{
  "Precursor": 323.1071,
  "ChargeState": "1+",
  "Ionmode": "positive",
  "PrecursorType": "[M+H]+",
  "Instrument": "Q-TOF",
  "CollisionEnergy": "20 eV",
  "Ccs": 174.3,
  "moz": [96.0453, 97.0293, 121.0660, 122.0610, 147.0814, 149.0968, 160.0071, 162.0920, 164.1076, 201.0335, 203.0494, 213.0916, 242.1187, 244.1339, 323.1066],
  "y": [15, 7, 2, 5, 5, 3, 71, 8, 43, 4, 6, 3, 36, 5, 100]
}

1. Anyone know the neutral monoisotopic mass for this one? 322.0987
2. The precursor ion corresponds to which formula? C15H19N2O4S+
3. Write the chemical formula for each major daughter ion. 244.1339 C15H18NO2+; 242.1187 C15H16NO2+; 164.1076 C10H14NO+; 162.0920 C10H12NO+; 160.0071 C5H6NO3S+; 147.0814 C10H11O+; 122.0610 C7H8NO+; 96.0453 C5H6NO+
4. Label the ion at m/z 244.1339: C15H18NO2+
5. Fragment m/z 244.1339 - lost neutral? HNO2S
6. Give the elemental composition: C15H18N2O4S
7. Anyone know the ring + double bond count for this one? 8
8. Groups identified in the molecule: tertiary amine, sulfonamide, benzene ring, furan
9. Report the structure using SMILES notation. C(c1ccc(S(N)(=O)=O)o1)N1CCOc2ccc(C)cc2C1
10. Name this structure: 5-[(7-methyl-2,3,4,5-tetrahydro-1,4-benzoxazepin-4-yl)methyl]furan-2-sulfonamide
